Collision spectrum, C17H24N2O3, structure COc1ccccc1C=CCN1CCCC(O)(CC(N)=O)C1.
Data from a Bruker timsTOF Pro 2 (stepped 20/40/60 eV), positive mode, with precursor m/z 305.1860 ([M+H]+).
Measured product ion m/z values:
147.0813 | 100 [C10H11O+]
91.0550 | 24 [C7H7+]
115.0549 | 12 [C9H7+]
132.0575 | 8 [C9H8O+]
117.0705 | 7 [C9H9+]
107.0499 | 6 [C7H7O+]
305.1867 | 5 [C17H25N2O3+]
131.0498 | 5 [C9H7O+]
119.0860 | 4 [C9H11+]
104.0624 | 4 [C8H8+]
